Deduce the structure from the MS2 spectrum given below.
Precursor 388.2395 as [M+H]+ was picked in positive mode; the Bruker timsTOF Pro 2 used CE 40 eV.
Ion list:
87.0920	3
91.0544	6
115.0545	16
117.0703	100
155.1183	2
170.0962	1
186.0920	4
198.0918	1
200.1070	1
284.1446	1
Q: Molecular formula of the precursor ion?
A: C25H30N3O+
Q: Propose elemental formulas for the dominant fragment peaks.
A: 186.0920 C12H12NO+; 117.0703 C9H9+; 115.0545 C9H7+; 91.0544 C7H7+; 87.0920 C4H11N2+
Q: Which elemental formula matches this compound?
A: C25H29N3O
Q: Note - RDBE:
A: 13
Q: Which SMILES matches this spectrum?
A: O=C(CCCc1c[nH]c2ccccc12)N1CCN(CC=Cc2ccccc2)CC1
Q: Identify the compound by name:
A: 4-(1H-indol-3-yl)-1-[4-(3-phenylprop-2-en-1-yl)piperazin-1-yl]butan-1-one
